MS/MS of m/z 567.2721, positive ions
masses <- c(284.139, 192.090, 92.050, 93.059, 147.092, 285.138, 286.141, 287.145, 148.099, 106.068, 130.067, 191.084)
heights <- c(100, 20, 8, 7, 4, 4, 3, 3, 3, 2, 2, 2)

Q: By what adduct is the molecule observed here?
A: [2M+H]+
Q: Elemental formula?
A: C16H17N3O2
Q: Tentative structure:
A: Cc1ccc(NCc2cccnc2)cc1N1CCOC1=O
Q: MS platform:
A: Bruker timsTOF Pro 2
Q: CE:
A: 60 eV
Q: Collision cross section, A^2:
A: 222.3
